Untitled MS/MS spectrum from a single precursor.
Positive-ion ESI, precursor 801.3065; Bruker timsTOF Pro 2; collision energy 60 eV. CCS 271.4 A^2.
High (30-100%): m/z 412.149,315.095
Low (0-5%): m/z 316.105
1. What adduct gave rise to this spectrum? [2M+Na]+
2. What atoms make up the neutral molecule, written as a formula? C19H23N3O6
3. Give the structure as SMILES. COc1cc2ncn(CCCC(=O)N3CCCC3C(=O)O)c(=O)c2cc1OC
4. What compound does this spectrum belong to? 1-[4-(6,7-dimethoxy-4-oxo-3,4-dihydroquinazolin-3-yl)butanoyl]pyrrolidine-2-carboxylic acid
